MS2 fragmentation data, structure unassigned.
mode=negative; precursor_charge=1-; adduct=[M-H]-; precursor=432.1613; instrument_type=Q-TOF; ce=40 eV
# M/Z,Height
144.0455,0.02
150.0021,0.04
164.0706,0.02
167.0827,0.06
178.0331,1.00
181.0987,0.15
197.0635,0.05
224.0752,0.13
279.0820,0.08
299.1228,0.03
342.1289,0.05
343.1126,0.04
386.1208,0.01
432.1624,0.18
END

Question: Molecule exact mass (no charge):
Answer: 433.1671
Question: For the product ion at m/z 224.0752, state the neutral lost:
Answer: C10H12N2O3
Question: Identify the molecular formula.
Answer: C21H27N3O5S
Question: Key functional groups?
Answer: ester, amide, imide, urea, thiophene
Question: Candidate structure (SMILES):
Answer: C1(=O)N(CC(=O)Nc2sc3c(c2C(=O)OCC)CCCC3)C(=O)NC12CCCCC2
